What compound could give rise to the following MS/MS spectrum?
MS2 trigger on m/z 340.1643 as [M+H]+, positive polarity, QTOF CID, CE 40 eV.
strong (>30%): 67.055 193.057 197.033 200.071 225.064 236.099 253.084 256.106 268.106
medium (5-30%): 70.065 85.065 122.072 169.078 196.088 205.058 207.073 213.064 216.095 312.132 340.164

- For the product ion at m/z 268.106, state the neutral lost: C4H8O
- MolecularFormula: C17H20F3N3O
- Compound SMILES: N#Cc1cc(N2CCN(C3CCOCC3)CC2)ccc1C(F)(F)F
